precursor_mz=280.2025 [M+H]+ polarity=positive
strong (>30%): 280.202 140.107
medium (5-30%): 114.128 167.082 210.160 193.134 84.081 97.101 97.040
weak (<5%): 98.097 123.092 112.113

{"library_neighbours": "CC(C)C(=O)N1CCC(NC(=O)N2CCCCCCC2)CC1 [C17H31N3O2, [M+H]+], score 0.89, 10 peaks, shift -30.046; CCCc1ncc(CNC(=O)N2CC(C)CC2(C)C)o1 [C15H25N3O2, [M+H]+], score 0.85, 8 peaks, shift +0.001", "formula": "C15H25N3O2", "fragments": "167.082 C8H11N2O2+; 140.107 C8H14NO+; 114.128 C7H16N+", "groups": "urea", "smiles": "CCCc1ncc(CNC(=O)N2CCCC(C)CC2)o1", "instrument": "Bruker timsTOF Pro 2", "collision_energy": "20 eV", "ccs": "174.3"}
